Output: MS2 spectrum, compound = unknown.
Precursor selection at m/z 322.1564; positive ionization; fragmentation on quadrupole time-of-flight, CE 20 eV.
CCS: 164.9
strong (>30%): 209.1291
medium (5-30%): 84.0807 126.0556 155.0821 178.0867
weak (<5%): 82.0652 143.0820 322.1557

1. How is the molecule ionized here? [M+H]+
2. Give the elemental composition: C16H20FN3O3
3. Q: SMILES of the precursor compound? CNC(=O)C1(C(=O)N2CCCC(Oc3ncccc3F)C2)CC1
4. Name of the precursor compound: 1-{3-[(3-fluoropyridin-2-yl)oxy]piperidine-1-carbonyl}-N-methylcyclopropane-1-carboxamide
